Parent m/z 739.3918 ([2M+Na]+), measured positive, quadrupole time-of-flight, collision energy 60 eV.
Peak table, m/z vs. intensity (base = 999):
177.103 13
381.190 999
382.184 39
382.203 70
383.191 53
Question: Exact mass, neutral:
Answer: 358.2005
Question: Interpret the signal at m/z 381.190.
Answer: C19H26N4NaO3+
Question: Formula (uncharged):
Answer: C19H26N4O3
Question: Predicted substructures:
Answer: amide; morpholine
Question: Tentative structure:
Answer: CC1(C)CN(C(=O)C2CC2(C)C)CC2(CN(C(=O)c3cnccn3)C2)O1
Question: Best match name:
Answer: 8-[(1S)-2,2-dimethylcyclopropanecarbonyl]-6,6-dimethyl-2-(pyrazine-2-carbonyl)-5-oxa-2,8-diazaspiro[3.5]nonane
